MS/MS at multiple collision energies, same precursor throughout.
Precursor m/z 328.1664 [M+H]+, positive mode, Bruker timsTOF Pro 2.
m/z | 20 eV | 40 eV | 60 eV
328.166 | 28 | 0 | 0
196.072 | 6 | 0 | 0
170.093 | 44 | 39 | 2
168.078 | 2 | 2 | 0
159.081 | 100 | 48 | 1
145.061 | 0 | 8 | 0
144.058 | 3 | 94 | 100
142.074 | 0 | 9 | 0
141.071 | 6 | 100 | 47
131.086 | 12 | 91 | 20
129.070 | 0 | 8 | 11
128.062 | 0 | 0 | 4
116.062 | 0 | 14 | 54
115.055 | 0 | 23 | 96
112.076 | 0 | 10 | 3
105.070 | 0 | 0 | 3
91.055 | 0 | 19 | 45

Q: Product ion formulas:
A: 170.093 C7H12N3O2+, 159.081 C11H11O+, 141.071 C11H9+, 131.086 C10H11+, 129.070 C10H9+, 116.062 C9H8+, 115.055 C9H7+, 91.055 C7H7+
Q: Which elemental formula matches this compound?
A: C18H21N3O3
Q: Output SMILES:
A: C1C(C(=O)N2CCC(c3n[nH]c(=O)o3)CC2)C1c1cccc(C)c1
